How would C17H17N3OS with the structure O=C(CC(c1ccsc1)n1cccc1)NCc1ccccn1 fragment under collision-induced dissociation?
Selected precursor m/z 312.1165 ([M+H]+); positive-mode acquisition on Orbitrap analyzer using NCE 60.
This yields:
65.0382=4 | 92.0491=9 | 109.0103=20 | 109.0757=14 | 110.0596=100 | 135.0550=23 | 137.0052=47 | 162.0371=6
